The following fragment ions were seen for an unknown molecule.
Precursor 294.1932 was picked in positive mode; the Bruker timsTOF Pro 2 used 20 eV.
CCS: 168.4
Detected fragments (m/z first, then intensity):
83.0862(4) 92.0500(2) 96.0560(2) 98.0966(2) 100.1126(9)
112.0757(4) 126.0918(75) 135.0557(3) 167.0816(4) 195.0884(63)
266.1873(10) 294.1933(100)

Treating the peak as [M+H]+ leaves a neutral of 294.1932 - 1.0073 = 293.1859 Da.
Mass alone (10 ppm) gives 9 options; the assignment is C14H23N5O2, error +2.6 ppm, RDBE 6.
Observed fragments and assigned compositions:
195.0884 C8H11N4O2+, loss of C6H13N
167.0816 C8H11N2O2+, loss of C6H13N3
126.0918 C7H12NO+, loss of C7H12N4O
112.0757 C6H10NO+, loss of C8H14N4O
100.1126 C6H14N+, loss of C8H10N4O2
83.0862 C6H11+, loss of C8H13N5O2
The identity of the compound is COC1CN(C(=O)N2CCC(C)CC2)CC1c1c[nH]nn1, formula C14H23N5O2.
